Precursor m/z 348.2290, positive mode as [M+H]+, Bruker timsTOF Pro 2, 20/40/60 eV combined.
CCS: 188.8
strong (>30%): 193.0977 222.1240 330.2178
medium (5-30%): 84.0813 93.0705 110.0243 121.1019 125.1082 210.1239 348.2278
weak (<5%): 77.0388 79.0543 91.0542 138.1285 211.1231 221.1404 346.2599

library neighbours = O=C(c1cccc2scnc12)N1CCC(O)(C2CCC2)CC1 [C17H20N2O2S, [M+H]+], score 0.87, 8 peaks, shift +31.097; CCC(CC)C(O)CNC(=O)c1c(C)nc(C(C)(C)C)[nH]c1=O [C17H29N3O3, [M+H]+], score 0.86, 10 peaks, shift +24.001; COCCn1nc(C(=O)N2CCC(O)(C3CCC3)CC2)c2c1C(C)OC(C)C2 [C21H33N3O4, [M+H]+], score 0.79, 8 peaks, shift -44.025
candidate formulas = C19H29N3O3 (+2.4 ppm), C18H34ClNO3 (-2.9 ppm), C13H30N7O2P (+5.4 ppm), C19H29F4N (-5.4 ppm), C14H27F2N7O (-8.0 ppm); 19 CHNOPSFCl formulas within 10 ppm
formula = C19H29N3O3
fragments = 330.2178 C19H28N3O2+; 222.1240 C11H16N3O2+; 193.0977 C10H13N2O2+
rdbe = 7
smiles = Cc1nc(C(C)(C)C)[nH]c(=O)c1C(=O)N1CCC2(O)CCCCC2C1
